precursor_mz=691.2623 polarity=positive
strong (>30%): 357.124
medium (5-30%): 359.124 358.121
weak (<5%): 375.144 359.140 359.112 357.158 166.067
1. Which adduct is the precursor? [2M+Na]+
2. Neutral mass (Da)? 334.1351
3. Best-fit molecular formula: C17H22N2O3S
4. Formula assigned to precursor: C34H44N4NaO6S2+
5. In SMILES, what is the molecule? N1(S(=O)(=O)c2c(C)ccc3ncccc23)CCOCC1(C)CC
6. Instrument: Bruker timsTOF Pro 2
7. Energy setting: stepped 20/40/60 eV
8. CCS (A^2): 251.5
